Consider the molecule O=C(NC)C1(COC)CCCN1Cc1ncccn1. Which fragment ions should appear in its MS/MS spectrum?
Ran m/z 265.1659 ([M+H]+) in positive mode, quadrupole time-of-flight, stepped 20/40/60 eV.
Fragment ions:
70.0654 53 C4H8N+
80.0495 87 C5H6N+
94.0526 59 C5H6N2+
95.0605 44 C5H7N2+
98.0602 575 C5H8NO+
113.0837 208
174.1031 188 C10H12N3+
176.1185 80 C10H14N3+
202.0983 69 C11H12N3O+
206.1289 999 C11H16N3O+
233.1402 148 C12H17N4O+
265.1650 155 C13H21N4O2+
